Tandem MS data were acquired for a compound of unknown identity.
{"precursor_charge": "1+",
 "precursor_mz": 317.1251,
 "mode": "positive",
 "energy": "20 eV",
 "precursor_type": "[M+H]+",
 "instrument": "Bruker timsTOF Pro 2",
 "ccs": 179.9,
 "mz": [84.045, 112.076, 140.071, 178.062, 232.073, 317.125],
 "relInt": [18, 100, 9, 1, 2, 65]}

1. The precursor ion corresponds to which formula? C15H17N4O4+
2. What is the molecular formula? C15H16N4O4
3. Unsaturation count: 10
4. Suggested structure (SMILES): CCN1CC(c2nc(-c3cc([N+](=O)[O-])ccc3C)no2)CC1=O
5. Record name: 1-ethyl-4-[3-(2-methyl-5-nitrophenyl)-1,2,4-oxadiazol-5-yl]pyrrolidin-2-one
